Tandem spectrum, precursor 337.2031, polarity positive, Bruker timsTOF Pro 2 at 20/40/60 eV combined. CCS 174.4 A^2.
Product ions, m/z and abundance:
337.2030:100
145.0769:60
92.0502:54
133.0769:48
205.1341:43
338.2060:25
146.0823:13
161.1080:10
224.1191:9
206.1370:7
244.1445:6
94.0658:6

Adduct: [M+H]+
Neutral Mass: 336.1950
Formula: C20H24N4O
Fragments: 145.0769 C9H9N2+, 133.0769 C8H9N2+, 92.0502 C6H6N+
Groups: tertiary amine, pyridine, imidazole
Smiles: Cc1nc2ccccn2c1CN(Cc1cccnc1)CC1CCCO1
